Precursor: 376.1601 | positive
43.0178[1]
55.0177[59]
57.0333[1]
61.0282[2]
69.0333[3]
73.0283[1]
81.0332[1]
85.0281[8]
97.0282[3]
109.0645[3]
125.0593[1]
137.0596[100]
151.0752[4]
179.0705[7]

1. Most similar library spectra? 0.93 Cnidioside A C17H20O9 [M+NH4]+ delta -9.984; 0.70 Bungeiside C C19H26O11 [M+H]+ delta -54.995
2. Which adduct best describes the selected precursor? [M+NH4]+
3. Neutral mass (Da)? 358.1264
4. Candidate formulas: C16H22O9 (-0.3 ppm), C12H27ClN4O2S2 (-0.3 ppm), C10H21ClF2N8S (-1.0 ppm), C11H21F6N2O2P (+5.0 ppm); 48 CHNOPSFCl formulas within 5 ppm
5. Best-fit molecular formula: C16H22O9
6. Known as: 3-(2-Glucosyloxy-4-Methoxyphenyl)propanoic acid
7. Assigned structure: COc1ccc(CCC(=O)O)c(OC2OC(CO)C(O)C(O)C2O)c1
8. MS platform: Orbitrap ID-X
9. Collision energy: 60% (normalized)
